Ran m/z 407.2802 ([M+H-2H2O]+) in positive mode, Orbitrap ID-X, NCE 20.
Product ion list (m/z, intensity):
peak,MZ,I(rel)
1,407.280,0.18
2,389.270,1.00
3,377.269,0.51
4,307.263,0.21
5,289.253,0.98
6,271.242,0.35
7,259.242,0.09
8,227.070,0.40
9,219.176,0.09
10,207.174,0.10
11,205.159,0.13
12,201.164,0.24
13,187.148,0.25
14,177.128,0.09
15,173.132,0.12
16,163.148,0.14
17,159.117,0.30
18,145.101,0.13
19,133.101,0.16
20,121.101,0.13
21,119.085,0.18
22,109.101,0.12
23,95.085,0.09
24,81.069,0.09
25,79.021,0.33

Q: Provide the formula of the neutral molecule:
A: C24H42O7
Q: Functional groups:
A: carboxylic acid, ester, alcohol
Q: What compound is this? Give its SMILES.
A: CC(CCOC(=O)CCC(=O)O)CCC1(C)C(C)CCC2(C)C1CC(O)C(O)C2(C)O
